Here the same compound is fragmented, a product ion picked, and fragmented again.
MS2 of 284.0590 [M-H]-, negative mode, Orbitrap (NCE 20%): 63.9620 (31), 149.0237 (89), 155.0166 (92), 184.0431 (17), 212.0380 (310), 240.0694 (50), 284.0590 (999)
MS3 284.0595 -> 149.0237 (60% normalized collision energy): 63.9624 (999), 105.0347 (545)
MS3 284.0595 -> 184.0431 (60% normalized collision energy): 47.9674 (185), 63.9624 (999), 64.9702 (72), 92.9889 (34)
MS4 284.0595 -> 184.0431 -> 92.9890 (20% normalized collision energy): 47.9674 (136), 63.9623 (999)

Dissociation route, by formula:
C12H14NO5S- -(C4H4O3)-> C8H10NO2S- -(C7H7)-> CH3NO2S-
{"formula": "C12H15NO5S", "smiles": "C1C(O)CCN1S(=O)(=O)Cc1cccc(C(=O)O)c1"}
